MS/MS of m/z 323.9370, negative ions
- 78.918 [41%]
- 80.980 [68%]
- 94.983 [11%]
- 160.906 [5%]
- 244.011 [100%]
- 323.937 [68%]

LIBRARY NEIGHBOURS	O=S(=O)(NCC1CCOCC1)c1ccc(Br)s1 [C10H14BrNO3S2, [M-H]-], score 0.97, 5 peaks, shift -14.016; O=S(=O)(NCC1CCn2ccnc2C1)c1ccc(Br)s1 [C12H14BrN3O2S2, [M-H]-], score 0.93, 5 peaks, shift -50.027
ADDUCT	[M-H]-
FORMULA	C9H12BrNO3S2
SMILES	O=S(=O)(NCC1CCCO1)c1ccc(Br)s1
NAME	5-bromo-N-(2-oxolanylmethyl)-2-thiophenesulfonamide
INSTRUMENT	Orbitrap ID-X
COLLISION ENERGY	merged NCE 20/30/60
